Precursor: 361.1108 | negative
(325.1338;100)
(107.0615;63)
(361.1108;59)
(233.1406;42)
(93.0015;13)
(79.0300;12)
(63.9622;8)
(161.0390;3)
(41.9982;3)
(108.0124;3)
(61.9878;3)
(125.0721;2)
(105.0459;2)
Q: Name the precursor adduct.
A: [M+Cl]-
Q: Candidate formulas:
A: C14H22N4O3S (+0.4 ppm), C22H18N2O (-1.6 ppm), C15H15FN8 (+3.2 ppm); 20 CHNOPSFCl formulas within 5 ppm
Q: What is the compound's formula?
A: C14H22N4O3S
Q: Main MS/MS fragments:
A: 325.1338 C14H21N4O3S-; 233.1406 C12H17N4O-; 107.0615 C6H7N2-; 93.0015 C2H5O2S-; 79.0300 C4H3N2-
Q: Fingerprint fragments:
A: 41.9982 = cyanate
Q: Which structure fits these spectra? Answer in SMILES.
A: CCc1ncncc1C(=O)NC1CCN(S(=O)(=O)CC)CC1
Q: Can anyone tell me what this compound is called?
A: N-[1-(ethanesulfonyl)piperidin-4-yl]-4-ethylpyrimidine-5-carboxamide
Q: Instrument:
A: Orbitrap ID-X, MSn scans merged into one pseudo-MS2
Q: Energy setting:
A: stepped or merged NCE 15/20/40/60
